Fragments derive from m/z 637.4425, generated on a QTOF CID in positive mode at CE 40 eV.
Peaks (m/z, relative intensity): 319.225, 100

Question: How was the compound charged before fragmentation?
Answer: [2M+H]+
Question: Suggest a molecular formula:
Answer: C16H26N6O
Question: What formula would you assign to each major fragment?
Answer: 319.225 C16H27N6O+
